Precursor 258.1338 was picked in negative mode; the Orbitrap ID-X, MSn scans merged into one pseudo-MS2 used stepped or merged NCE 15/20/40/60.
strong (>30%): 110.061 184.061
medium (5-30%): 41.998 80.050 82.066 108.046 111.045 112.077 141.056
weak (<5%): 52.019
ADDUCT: [M-H]-
CANDIDATE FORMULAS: C13H22FNOS (+1.8 ppm), C12H21NO5 (-3.5 ppm), C8H17F4N5 (-3.6 ppm)
FORMULA: C12H21NO5
FRAGMENTS: 184.061 C8H10NO4-, 110.061 C6H8NO-, 41.998 CNO-
GROUPS: carboxylic acid; carbamate
SMILES: O=C(O)C(NC(=O)OC(C)(C)C)C1CCOCC1
